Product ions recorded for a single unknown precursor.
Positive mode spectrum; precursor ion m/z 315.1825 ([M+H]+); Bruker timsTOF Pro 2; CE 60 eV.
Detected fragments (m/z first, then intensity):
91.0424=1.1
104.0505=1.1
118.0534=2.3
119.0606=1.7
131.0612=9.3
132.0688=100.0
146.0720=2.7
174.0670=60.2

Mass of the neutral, [M+H]+ basis: 315.1825 - 1.0073 = 314.1752 Da
28 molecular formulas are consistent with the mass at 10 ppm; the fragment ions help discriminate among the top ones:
C15H27N2O3P -2.2 ppm, 95%
C8H24FN8O2P +2.7 ppm, 92%
C17H22N4O2 +3.0 ppm, 100%
C12H23ClN8 +5.7 ppm, 93%
Looks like C17H22N4O2 is the answer: fragments fit, +3.0 ppm, RDBE 9.
Assigned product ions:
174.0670 C9H8N3O+, loss of C8H15NO
132.0688 C8H8N2+, loss of C9H15N2O2
131.0612 C8H7N2+, loss of C9H16N2O2
What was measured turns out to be O=C(NCc1ccn2ccnc2c1)N1CCOC2(CCCC2)C1, i.e. C17H22N4O2.
